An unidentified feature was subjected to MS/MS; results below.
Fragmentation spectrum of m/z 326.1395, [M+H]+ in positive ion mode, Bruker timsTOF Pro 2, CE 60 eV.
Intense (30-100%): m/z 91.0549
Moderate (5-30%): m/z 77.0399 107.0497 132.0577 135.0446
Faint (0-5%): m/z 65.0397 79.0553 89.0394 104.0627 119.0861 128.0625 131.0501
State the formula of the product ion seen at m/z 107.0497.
C7H7O+
Molecular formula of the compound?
C19H19NO4
Total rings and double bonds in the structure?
11
Contained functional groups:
carboxylic acid, amide, benzene ring
SMILES:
CC(NC(=O)Cc1cccc(C(=O)O)c1)C1COc2ccccc21
